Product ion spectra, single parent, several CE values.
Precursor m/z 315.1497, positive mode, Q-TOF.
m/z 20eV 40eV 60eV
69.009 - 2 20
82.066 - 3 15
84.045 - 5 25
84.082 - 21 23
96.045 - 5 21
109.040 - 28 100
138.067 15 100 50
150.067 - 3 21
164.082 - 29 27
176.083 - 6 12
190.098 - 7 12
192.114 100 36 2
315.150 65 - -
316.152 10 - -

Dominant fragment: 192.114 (C10H14N3O+) at low energy, 109.040 (C5H5N2O+) at high energy.
Adduct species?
[M+H]+
Determine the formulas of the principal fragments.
192.114 C10H14N3O+; 190.098 C10H12N3O+; 176.083 C9H10N3O+; 164.082 C8H10N3O+; 150.067 C7H8N3O+; 138.067 C6H8N3O+; 109.040 C5H5N2O+; 84.082 C5H10N+
Which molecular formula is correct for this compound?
C13H22N4O3S
Give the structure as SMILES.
CCS(=O)(=O)N(C)C1CCN(c2nc(C)cc(=O)[nH]2)CC1
